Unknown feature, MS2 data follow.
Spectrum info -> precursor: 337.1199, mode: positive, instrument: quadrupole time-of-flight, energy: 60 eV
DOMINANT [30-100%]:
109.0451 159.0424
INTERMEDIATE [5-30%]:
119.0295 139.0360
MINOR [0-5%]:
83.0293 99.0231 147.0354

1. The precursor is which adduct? [M+H]+
2. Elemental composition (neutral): C14H19F3N2O2S
3. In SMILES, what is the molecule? CC1CC(N)CCN1S(=O)(=O)Cc1cccc(C(F)(F)F)c1
4. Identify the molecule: 2-methyl-1-{[3-(trifluoromethyl)phenyl]methanesulfonyl}piperidin-4-amine
